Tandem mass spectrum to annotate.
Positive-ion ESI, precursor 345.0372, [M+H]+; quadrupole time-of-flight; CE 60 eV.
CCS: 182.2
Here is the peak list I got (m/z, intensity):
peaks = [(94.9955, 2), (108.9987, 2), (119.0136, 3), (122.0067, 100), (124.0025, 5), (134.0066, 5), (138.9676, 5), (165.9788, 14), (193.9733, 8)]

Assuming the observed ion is [M+H]+, M is 345.0372 - 1.0073 = 344.0299 Da.
Candidates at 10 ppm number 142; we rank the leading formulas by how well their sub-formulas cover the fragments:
C10H9ClF4N4O3 0.0 ppm, 100%
C13H13FN2O4S2 -0.4 ppm, 100%
C16H12N2O3S2 +2.9 ppm, 100%
C16H12N2O3S2 or C10H9ClF4N4O3? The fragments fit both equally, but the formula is C16H12N2O3S2 (+2.9 ppm, RDBE 12).
Given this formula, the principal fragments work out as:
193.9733 C8H4NOS2+, loss of C8H9NO2
165.9788 C7H4NS2+, loss of C9H9NO3
It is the C16H12N2O3S2 compound drawn as COC(=O)c1cccc(NC(=O)c2csc(-c3cccs3)n2)c1.
